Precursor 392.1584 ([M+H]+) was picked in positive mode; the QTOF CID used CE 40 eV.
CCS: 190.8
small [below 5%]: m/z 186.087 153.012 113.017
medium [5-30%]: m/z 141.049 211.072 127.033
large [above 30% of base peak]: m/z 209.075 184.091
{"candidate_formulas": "C18H25N5OS2 (+2.7 ppm), C10H24F3N9S2 (-9.4 ppm), C20H26NO5P (-9.6 ppm); 109 CHNOPSFCl formulas within 10 ppm", "formula": "C18H25N5OS2", "fragments": "209.075 C10H13N2OS+, 184.091 C8H14N3S+, 141.049 C6H9N2S+, 127.033 C5H7N2S+", "groups": "urea; thiazole", "smiles": "CCC1CCc2nc(NC(=O)N3CCCN(c4nccs4)CC3)sc2C1", "name": "N-(6-ethyl-4,5,6,7-tetrahydro-1,3-benzothiazol-2-yl)-4-(1,3-thiazol-2-yl)-1,4-diazepane-1-carboxamide"}
